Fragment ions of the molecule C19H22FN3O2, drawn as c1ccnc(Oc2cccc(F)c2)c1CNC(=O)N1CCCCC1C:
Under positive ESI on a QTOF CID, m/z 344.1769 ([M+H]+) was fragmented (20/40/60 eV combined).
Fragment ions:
{"mass": [83.0862,98.0971,100.1128,126.0921,127.0548,146.0501,147.0611,154.0659,174.0722,182.0611,184.0562,190.0671,201.0591,202.0672,245.0730,344.1776],
 "ab": [5,9,20,67,6,7,11,12,27,4,4,7,8,83,40,100]}
Ion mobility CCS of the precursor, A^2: 184.4
